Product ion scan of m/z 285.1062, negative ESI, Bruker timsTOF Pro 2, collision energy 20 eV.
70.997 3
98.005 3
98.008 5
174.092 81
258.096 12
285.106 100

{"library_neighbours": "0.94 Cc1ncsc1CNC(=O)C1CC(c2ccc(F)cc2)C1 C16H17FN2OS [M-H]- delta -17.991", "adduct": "[M-H]-", "candidate_formulas": "C16H18N2OS (-1.8 ppm), C13H16F2N2O3 (+2.0 ppm), C12H21ClF2O3 (-4.4 ppm), C10H20F2N2O3S (-9.8 ppm); 30 CHNOPSFCl formulas within 10 ppm", "formula": "C16H18N2OS", "fragments": "258.096 C15H16NOS-; 174.092 C11H12NO-; 98.008 C4H4NS-", "groups": "amide, benzene ring, thiazole", "smiles": "Cc1ncsc1CNC(=O)C1CCc2ccccc2C1"}
